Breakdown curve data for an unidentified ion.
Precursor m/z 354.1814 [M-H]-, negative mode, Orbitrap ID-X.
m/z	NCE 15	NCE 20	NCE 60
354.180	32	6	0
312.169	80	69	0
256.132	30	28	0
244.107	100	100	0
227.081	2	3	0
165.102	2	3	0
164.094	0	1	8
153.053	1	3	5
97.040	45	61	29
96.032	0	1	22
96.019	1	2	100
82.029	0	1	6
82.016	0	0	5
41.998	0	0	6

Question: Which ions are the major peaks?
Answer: 312.169 C18H22N3O2-, 256.132 C16H18NO2-, 244.107 C13H14N3O2-, 97.040 C4H5N2O-, 96.032 C4H4N2O-
Question: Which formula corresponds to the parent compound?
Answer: C20H25N3O3
Question: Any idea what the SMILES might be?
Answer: Cc1cc(NC(=O)C(Cc2ccccc2)NC(=O)C2CCCCC2)no1
